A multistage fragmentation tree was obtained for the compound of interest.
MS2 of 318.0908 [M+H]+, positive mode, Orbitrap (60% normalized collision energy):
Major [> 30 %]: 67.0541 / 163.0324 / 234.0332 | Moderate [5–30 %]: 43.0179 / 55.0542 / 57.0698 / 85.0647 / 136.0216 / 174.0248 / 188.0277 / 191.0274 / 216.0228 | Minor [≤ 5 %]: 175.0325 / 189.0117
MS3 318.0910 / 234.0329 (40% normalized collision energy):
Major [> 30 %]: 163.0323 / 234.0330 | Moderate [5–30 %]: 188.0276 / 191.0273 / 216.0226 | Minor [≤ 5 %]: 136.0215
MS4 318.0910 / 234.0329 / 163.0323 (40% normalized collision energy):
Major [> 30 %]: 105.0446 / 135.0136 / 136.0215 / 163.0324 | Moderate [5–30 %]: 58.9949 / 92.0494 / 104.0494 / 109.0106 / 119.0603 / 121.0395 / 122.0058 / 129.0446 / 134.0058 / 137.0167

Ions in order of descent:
C15H16N3O3S+, minus C5H8O gives C10H8N3O2S+
Formula: C15H15N3O3S. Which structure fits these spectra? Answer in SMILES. n1(C)c(=O)n(CC2CCCO2)c(=O)c2c3cccnc3sc21.
